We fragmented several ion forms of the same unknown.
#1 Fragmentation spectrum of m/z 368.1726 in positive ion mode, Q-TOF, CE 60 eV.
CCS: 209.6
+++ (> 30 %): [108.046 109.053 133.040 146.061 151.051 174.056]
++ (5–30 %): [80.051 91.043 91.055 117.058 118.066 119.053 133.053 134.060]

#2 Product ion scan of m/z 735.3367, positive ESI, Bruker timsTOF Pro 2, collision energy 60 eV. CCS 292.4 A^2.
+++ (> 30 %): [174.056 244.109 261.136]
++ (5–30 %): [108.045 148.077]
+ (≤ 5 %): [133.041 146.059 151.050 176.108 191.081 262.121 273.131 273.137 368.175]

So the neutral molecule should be 367.1653 from 368.1726 as [M+H]+, 367.1647 from 735.3367 as [2M+H]+.
{"formula": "C19H21N5O3", "fragments": "from the [2M+H]+ precursor, 261.136 C13H17N4O2+; 244.109 C13H14N3O2+; 108.045 C6H6NO+", "smiles": "Cc1c(C(=O)NCc2ccc(O)nc2)nnn1-c1ccc(OC(C)C)cc1"}
